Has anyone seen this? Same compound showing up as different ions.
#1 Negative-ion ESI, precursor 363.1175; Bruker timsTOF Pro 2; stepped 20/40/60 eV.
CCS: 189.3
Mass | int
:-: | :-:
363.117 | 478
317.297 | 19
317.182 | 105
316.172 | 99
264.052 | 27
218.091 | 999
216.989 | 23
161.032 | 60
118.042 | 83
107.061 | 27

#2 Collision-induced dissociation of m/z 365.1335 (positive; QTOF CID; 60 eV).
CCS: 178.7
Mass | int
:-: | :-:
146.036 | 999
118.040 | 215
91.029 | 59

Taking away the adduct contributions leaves 364.1248 from 363.1175 as [M-H]-, 364.1262 from 365.1335 as [M+H]+.
1. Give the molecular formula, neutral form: C16H15F3N6O
2. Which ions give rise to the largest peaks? from the [M+H]+ precursor, 146.036 C7H4N3O+; 118.040 C6H4N3+; 91.029 C5H3N2+
3. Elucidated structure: O=C(c1cnn2cccnc12)N1CCCC(c2cc(C(F)(F)F)[nH]n2)C1
